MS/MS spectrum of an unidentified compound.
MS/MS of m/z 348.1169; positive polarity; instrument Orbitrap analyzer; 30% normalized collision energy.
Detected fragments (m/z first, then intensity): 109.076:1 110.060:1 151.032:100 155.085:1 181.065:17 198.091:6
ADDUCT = [M+H]+
FORMULA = C20H17N3OS
SMILES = Cc1ccnc(NC(=S)NC(=O)c2ccc(-c3ccccc3)cc2)c1
